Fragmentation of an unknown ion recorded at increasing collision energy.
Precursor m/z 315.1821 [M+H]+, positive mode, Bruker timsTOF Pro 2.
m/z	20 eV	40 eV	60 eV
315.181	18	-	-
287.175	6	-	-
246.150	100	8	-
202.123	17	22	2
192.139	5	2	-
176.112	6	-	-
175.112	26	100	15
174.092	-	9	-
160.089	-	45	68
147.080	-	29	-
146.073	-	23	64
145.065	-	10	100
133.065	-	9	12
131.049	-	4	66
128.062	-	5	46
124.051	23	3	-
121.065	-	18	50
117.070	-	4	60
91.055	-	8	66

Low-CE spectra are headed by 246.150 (C15H20NO2+); high-CE spectra are headed by 145.065 (C10H9O+).
Formula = C17H22N4O2
Smiles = COc1ccc2c(c1)CC(C)N(C(=O)CCn1ccnn1)C2C
